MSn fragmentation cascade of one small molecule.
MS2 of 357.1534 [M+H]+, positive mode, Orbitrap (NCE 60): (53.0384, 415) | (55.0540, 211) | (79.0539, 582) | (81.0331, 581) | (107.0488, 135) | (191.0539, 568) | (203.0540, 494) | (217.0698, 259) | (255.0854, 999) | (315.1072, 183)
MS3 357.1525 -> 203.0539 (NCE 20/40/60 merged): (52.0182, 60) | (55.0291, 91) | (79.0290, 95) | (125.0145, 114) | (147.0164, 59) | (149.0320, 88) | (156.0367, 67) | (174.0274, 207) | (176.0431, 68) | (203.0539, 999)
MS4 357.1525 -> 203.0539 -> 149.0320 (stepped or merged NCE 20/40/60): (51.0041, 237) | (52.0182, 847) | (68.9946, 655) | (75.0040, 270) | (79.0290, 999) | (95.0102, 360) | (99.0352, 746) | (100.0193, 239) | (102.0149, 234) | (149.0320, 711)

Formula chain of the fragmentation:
C16H20F3N4O2+ -(C9H14O2)-> C7H6F3N4+ -(C2H2N2)-> C5H4F3N2+
FORMULA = C16H19F3N4O2
SMILES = CC1CCN1c1nc(N2CC3C(CC(=O)O)C3C2)cc(C(F)(F)F)n1
NAME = Ketohexokinase inhibitor 1
